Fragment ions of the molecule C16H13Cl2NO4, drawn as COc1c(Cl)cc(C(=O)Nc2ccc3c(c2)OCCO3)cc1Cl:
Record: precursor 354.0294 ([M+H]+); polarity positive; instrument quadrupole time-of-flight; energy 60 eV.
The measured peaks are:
Abundant, > 30 %: 111.0000 [C6H4Cl+]; 144.9608 [C6H3Cl2+]; 159.9479 [C6H2Cl2O+]; 202.9668 [C8H5Cl2O2+]
Less abundant, 5–30 %: 75.0234 [C6H3+]; 96.9845; 108.9844 [C6H2Cl+]; 131.9532 [C5H2Cl2+]; 150.0552 [C8H8NO2+]; 172.9671; 174.9705 [C7H5Cl2O+]; 187.9428 [C7H2Cl2O2+]
CCS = 259.9
